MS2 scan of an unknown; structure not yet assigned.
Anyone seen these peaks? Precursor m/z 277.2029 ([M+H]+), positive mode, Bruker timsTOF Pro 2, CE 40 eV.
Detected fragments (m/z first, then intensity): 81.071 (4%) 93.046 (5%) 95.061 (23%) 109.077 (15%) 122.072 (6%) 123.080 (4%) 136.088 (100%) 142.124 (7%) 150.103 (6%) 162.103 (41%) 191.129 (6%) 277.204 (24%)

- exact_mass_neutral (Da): 276.1950
- What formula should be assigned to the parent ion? C15H25N4O+
- Annotate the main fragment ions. 162.103 C9H12N3+; 136.088 C7H10N3+; 95.061 C5H7N2+
- Annotation, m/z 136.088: C7H10N3+
- Loss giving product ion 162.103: C6H13NO
- Candidate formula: C15H24N4O
- Calculate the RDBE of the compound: 6
- Which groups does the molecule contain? tertiary amine, aniline nitrogen, piperazine, pyrimidine
- Please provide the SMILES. Cc1nccc(N2CCN(CCC3CCCO3)CC2)n1
- Assigned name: 2-methyl-4-{4-[2-(oxolan-2-yl)ethyl]piperazin-1-yl}pyrimidine
